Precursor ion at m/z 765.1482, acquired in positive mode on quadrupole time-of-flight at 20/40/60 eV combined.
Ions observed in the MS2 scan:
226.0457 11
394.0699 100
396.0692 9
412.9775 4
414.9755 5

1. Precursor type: [2M+Na]+
2. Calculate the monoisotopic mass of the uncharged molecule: 371.0803
3. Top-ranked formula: C17H16F3NO3S
